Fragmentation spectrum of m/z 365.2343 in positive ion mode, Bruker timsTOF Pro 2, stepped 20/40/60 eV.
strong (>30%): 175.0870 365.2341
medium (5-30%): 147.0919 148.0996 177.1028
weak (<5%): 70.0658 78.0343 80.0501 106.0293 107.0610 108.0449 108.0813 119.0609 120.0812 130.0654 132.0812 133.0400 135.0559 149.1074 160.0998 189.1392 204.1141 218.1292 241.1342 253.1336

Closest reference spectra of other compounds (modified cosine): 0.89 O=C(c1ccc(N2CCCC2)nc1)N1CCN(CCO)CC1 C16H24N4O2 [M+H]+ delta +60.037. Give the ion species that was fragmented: [M+H]+. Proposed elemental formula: C22H28N4O. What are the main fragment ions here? 177.1028 C10H13N2O+; 175.0870 C10H11N2O+; 148.0996 C9H12N2+; 147.0919 C9H11N2+; 120.0812 C8H10N+. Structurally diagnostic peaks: 70.0658 = pyrrolinium (proline/pyrrolidine immonium). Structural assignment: CCC1CN(c2ccccc2)CCN1C(=O)c1ccc(N2CCCC2)nc1.
